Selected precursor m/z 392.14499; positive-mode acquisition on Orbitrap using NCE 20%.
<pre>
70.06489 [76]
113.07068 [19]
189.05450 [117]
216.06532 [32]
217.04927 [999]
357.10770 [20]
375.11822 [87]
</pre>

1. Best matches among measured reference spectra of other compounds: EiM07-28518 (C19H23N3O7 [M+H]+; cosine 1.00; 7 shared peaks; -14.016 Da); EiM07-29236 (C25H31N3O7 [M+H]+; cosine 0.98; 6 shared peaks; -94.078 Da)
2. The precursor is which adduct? [M+H]+
3. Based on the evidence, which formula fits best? C18H21N3O7
4. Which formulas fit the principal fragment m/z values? 375.11822 C18H19N2O7+, 217.04927 C12H9O4+, 216.06532 C12H10NO3+, 189.05450 C11H9O3+, 70.06489 C4H8N+
5. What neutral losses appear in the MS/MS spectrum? H3N (ammonia) to 375.11822
6. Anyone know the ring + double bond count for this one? 10
7. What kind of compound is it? Amino acids, peptides, and analogues
8. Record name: EiM07-20341
9. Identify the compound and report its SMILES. Cc1c(CC(=O)NC(CCCNC(N)=O)C(=O)O)c(=O)oc2cc(O)ccc12
